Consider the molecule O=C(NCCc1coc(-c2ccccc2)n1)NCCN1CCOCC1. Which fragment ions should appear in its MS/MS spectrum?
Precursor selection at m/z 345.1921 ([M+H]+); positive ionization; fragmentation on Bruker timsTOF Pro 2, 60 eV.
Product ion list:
Intense (>30%): 114.0923 [C6H12NO+] 240.1751
Moderate (5-30%): 70.0655 [C4H8N+] 84.0814 [C5H10N+] 91.0548 104.0504 105.0340 117.0707 144.0818 [C10H10N+] 157.0988 [C7H13N2O2+]
Collision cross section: 179.7
